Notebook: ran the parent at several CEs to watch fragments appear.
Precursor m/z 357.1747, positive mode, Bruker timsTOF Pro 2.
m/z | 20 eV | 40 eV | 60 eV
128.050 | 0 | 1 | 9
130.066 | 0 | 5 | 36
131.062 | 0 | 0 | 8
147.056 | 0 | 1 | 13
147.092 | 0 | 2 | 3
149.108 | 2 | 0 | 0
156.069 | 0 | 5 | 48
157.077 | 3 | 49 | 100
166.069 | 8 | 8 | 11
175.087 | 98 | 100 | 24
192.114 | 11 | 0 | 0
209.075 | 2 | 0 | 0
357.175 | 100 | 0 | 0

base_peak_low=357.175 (C19H25N4OS+); base_peak_high=157.077 (C10H9N2+)
Adduct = [M+H]+
Fragments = 192.114 C10H14N3O+; 175.087 C10H11N2O+; 166.069 C9H12NS+; 157.077 C10H9N2+; 156.069 C10H8N2+; 147.056 C8H7N2O+; 130.066 C9H8N+
Formula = C19H24N4OS
Smiles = O=C(NCCc1nc2c(s1)CCCC2)c1cccnc1N1CCCC1
